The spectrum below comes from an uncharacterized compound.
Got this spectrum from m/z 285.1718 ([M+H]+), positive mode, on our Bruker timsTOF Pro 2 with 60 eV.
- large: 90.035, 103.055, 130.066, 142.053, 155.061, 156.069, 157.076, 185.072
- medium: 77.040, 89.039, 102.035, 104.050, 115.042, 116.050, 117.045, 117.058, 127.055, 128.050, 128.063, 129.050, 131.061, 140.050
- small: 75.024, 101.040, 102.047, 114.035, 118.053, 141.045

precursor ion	C16H21N4O+
diagnostic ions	77.040 = phenyl
formula	C16H20N4O
smiles	Cc1cnn(-c2ccc(C(=O)N3CCCC(N)C3)cc2)c1
